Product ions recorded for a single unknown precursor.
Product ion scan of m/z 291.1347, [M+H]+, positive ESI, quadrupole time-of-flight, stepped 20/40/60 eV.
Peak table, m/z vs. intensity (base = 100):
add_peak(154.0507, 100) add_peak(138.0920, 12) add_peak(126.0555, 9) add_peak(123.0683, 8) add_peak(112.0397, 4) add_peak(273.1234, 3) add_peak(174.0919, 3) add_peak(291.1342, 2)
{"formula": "C15H18N2O4", "smiles": "c1(OC)ccc(C)cc1NC(=O)CCN1C(=O)CCC1=O"}
